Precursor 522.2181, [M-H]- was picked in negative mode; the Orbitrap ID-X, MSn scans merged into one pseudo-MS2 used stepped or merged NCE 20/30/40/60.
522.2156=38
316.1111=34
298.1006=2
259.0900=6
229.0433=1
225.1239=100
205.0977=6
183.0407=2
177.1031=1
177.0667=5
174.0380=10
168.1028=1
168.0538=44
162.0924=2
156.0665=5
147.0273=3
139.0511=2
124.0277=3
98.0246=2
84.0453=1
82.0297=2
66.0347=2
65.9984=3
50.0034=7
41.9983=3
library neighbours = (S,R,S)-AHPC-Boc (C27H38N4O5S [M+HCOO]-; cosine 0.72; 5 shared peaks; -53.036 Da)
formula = C27H33N5O4S
class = Organic acids and derivatives > Carboxylic acids and derivatives > Amino acids, peptides, and analogues
smiles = Cc1ncsc1-c1ccc(CNC(=O)C2CC(O)CN2C(=O)C(NC(=O)C2(C#N)CC2)C(C)(C)C)cc1
